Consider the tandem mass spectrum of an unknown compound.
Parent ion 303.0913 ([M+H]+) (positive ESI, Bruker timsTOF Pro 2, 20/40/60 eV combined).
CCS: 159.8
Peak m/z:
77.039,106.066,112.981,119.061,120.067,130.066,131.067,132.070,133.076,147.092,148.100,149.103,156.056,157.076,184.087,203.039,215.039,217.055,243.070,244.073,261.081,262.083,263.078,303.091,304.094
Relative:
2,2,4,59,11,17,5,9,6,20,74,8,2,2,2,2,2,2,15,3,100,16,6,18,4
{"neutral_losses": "C2H2O (ketene) to 261.081", "formula": "C14H14N4O2S", "smiles": "CC(=O)N1CCCN(C(=O)c2cnsn2)c2ccccc21"}
